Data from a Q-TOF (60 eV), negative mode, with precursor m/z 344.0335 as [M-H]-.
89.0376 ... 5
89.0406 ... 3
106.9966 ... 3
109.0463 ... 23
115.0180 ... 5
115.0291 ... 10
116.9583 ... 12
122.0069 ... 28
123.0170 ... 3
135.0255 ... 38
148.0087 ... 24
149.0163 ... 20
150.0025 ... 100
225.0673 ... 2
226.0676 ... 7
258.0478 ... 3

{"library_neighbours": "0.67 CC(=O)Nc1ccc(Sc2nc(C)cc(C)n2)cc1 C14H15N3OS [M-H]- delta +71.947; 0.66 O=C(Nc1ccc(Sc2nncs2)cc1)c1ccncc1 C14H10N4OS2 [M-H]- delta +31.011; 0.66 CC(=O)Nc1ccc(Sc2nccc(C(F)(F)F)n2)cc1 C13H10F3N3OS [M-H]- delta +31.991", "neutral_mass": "345.0406", "candidate_formulas": "C16H12FN3OS2 (+0.6 ppm), C6H16ClF3N5O2PS (+1.4 ppm), C23H7NO3 (-5.3 ppm), C14H11F3NO4P (+8.7 ppm); 111 CHNOPSFCl formulas within 10 ppm", "formula": "C16H12FN3OS2", "precursor_ion": "C16H11FN3OS2-", "fragments": "150.0025 C7H4NOS-; 135.0255 C8H4FO-; 122.0069 C6H4NS-", "groups": "amide, benzene ring, aryl fluoride", "smiles": "s1cnnc1Sc1ccc(NC(=O)Cc2ccc(F)cc2)cc1"}
